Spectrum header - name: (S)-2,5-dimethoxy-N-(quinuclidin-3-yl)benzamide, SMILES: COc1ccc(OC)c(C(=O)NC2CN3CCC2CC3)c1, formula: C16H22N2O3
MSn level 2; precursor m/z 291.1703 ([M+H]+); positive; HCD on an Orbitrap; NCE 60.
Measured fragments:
(55.0541, 11%) (56.0493, 10%)
(68.0493, 11%) (79.0540, 13%)
(81.0697, 23%) (82.0649, 37%)
(93.0697, 5%) (95.0489, 9%)
(108.0806, 6%) (109.0647, 7%)
(109.0884, 8%) (110.0963, 38%)
(122.0361, 6%) (125.0596, 10%)
(165.0549, 100%)
